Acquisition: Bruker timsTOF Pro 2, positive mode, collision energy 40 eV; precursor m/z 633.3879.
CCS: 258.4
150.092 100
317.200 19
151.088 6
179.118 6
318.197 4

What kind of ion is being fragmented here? [2M+H]+. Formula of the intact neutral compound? C17H24N4O2. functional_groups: amide; pyrazole. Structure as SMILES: CCn1c(C)cc(C(=O)NCC2CCOC2c2cn[nH]c2)c1C. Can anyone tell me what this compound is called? 1-ethyl-2,5-dimethyl-N-{[(2S,3R)-2-(1H-pyrazol-4-yl)oxolan-3-yl]methyl}-1H-pyrrole-3-carboxamide.
